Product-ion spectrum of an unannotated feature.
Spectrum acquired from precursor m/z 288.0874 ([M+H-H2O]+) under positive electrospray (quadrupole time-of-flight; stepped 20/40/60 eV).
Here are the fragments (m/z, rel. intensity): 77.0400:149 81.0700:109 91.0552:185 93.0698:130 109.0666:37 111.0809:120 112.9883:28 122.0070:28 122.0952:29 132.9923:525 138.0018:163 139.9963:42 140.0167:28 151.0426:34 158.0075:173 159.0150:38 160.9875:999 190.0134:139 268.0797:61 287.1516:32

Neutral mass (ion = [M+H-H2O]+): 288.0874 + 17.0033 = 305.0907 Da.
Elemental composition C13H17F2NO3S (+3.2 ppm, RDBE 5), picked from 44 formulas within 10 ppm.
Fragment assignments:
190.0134 C7H6F2NOS+, loss of C6H10O
160.9875 C6H3F2OS+, loss of C7H13NO
158.0075 C6H5FNOS+, loss of C7H11FO
132.9923 C5H3F2S+, loss of C8H13NO2
93.0698 C7H9+, loss of C6H7F2NO2S
These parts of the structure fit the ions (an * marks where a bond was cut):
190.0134 *CNC(=O)c1ccsc1C(F)F
160.9875 *C(=O)c1ccsc1C(F)F
132.9923 *c1ccsc1C(F)F
The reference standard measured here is 2-(difluoromethyl)-N-[2-(4-hydroxyoxan-4-yl)ethyl]thiophene-3-carboxamide, C13H17F2NO3S, O=C(NCCC1(O)CCOCC1)c1ccsc1C(F)F.
